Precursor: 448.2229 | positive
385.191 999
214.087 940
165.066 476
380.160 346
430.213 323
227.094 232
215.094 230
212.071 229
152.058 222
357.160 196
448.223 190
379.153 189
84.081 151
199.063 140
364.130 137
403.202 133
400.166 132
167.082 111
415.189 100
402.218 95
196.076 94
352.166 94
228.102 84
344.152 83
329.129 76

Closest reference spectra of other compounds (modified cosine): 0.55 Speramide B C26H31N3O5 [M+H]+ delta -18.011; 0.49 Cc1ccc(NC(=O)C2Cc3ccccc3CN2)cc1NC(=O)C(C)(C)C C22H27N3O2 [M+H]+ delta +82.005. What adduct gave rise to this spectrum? [M+H]+. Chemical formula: C26H29N3O4. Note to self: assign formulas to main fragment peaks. 385.191 C25H25N2O2+; 214.087 C13H12NO2+; 165.066 C8H9N2O2+. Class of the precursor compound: Organoheterocyclic compounds > Benzopyrans > 1-benzopyrans. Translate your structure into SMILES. CC1(C)C=Cc2c(ccc3c2N=C2C3(O)CC34NC(=O)C5(CCCN5C3=O)CC4C2(C)C)O1. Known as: Taichunamide H. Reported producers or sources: Aspergillus versicolor. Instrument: Orbitrap ID-X. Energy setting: NCE 45%.
